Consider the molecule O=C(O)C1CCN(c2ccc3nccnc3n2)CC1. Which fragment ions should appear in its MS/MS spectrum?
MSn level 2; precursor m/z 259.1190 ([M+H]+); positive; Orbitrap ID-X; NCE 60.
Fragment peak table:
abundant, 30-100%	159.0661
less abundant, 5-30%	67.0539, 131.0475, 147.0662, 148.0502, 185.0820, 211.0977, 213.1133
low abundance, 0-5%	55.0540, 132.0553, 171.0663, 196.0868
